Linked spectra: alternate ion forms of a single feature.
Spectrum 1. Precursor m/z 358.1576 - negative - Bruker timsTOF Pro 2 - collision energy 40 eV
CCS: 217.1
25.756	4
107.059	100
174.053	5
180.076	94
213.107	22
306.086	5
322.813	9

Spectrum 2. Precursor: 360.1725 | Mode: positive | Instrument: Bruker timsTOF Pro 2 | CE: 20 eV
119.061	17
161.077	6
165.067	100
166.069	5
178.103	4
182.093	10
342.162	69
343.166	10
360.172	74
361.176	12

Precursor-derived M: 359.1649 from 358.1576 as [M-H]-; 359.1652 from 360.1725 as [M+H]+.
{"formula": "C19H22FN3O3", "fragments": "from the [M+H]+ precursor, 342.162 C19H21FN3O2+, 178.103 C11H13FN+, 161.077 C11H10F+", "smiles": "O=C(NC1CC(O)(Cc2cccc(F)c2)C1)c1c[nH]nc1C1CCOC1"}
